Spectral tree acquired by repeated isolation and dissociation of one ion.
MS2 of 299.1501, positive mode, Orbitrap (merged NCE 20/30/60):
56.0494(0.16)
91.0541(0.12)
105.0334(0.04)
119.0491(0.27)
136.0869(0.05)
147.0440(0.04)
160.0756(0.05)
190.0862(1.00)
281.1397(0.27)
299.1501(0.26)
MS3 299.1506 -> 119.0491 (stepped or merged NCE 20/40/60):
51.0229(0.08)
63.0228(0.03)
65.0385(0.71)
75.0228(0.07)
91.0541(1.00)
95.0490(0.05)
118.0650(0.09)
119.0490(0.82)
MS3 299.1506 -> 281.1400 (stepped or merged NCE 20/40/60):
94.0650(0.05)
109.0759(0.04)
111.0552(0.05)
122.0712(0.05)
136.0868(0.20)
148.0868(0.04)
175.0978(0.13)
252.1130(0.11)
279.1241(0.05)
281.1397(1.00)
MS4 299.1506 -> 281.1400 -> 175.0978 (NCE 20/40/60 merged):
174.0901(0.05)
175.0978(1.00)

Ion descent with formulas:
C16H19N4O2+ -(C8H12N4O)-> C8H7O+
C16H19N4O2+ -(H2O)-> C16H17N4O+ -(C7H6O)-> C9H11N4+
Which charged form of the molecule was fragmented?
[M+H]+
Elemental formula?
C16H18N4O2
Canonical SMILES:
Cc1cnc(NCCN2Cc3ccccc3OCC2=O)nc1
